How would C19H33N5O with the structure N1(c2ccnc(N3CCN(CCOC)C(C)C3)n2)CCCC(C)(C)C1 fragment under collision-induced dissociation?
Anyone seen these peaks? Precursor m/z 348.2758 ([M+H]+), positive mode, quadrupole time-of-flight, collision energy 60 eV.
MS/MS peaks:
[273.2077,51] C16H25N4+
[257.1755,10] C15H21N4+
[247.1920,51] C14H23N4+
[233.1766,100] C13H21N4+
[231.1605,18] C13H19N4+
[217.1451,15] C12H17N4+
[203.1298,15] C11H15N4+
[191.1295,20] C10H15N4+
[190.1243,16]
[189.1136,22] C10H13N4+
[177.1139,17] C9H13N4+
[175.0980,9] C9H11N4+
[163.0986,24] C8H11N4+
[151.0978,14] C7H11N4+
[150.0897,19]
[149.0833,25] C7H9N4+
[137.0826,34] C6H9N4+
[136.0763,16]
[121.0639,13]
CCS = 192.2
